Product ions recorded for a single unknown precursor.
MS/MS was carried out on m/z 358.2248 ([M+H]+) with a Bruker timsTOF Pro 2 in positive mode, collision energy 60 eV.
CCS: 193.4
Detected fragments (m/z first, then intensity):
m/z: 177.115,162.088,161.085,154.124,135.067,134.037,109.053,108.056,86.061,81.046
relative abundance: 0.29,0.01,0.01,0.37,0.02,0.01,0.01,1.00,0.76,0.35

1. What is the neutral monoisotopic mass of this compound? 357.2165
2. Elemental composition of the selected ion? C19H28N5O2+
3. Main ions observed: 154.124 C9H16NO+; 86.061 C4H8NO+; 81.046 C4H5N2+
4. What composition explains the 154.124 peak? C9H16NO+
5. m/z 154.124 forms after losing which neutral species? C10H12N4O
6. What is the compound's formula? C19H27N5O2
7. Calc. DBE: 9
8. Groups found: amide; tertiary amine; pyridine; morpholine
9. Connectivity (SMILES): CC(C)c1nnc2ccc(NC(=O)C3COCCN3C3CCCC3)cn12
